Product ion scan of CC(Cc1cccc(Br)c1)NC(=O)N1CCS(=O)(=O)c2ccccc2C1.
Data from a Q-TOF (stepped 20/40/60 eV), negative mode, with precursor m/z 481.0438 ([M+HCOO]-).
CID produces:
132.082; 43
196.044; 100
371.076; 16
435.038; 91
Ion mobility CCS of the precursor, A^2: 194.2
